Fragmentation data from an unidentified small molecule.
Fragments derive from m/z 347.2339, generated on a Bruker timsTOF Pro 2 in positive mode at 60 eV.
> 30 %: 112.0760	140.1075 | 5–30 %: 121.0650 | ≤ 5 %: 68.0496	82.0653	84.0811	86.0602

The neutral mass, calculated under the [M+H]+ assumption, is 347.2339 - 1.0073 = 346.2266 Da.
Mass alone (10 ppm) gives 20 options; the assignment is C20H30N2O3, error +2.8 ppm, RDBE 7.
Fragment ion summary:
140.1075 C8H14NO+, loss of C12H17NO2
121.0650 C8H9O+, loss of C12H22N2O2
112.0760 C6H10NO+, loss of C14H21NO2
84.0811 C5H10N+, loss of C15H21NO3
Our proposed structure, C(=O)(NCC(C)(C)c1ccc(OC)cc1)C1(N2CCOCC2)CCC1, matches the formula C20H30N2O3.
